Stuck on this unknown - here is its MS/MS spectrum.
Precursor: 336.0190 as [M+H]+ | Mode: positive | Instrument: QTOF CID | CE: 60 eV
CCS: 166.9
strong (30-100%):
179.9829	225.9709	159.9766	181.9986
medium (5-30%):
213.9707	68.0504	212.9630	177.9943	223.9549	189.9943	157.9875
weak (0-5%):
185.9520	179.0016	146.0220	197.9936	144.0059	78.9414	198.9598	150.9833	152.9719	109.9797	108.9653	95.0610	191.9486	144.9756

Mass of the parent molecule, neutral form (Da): 335.0107. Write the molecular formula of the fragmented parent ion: C12H10ClF3N3OS+. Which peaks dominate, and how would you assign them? 225.9709 C7H4ClF3NS+, 223.9549 C7H2ClF3NS+, 213.9707 C6H4ClF3NS+, 212.9630 C6H3ClF3NS+, 181.9986 C6H4ClF3N+, 179.9829 C6H2ClF3N+, 177.9943 C6H3F3NS+, 159.9766 C6HClF2N+. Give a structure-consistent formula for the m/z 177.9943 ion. C6H3F3NS+. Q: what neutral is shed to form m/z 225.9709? C5H6N2O. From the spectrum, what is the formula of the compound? C12H9ClF3N3OS. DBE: 8. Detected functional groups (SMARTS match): thioether, pyridine, trifluoromethyl, aryl chloride. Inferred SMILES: FC(F)(F)c1cnc(SCc2noc(C3CC3)n2)c(Cl)c1.
